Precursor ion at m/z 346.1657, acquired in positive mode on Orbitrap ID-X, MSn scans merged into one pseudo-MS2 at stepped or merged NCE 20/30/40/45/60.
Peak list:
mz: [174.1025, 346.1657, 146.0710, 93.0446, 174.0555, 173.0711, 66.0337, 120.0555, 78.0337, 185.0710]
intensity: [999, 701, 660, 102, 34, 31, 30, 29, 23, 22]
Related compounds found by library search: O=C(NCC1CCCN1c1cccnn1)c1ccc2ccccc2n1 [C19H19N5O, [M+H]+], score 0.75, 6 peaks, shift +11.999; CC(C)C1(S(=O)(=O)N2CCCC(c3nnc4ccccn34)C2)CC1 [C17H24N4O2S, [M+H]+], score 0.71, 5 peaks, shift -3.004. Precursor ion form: [M+H]+. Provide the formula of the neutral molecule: C20H19N5O. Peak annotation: 174.1025 C10H12N3+; 173.0711 C10H9N2O+; 146.0710 C8H8N3+. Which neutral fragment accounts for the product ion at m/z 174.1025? C10H8N2O. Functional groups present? amide; benzene ring; pyridine; imidazole. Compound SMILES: CCn1c(CCNC(=O)c2ccc3ccccc3n2)nc2cccnc21.
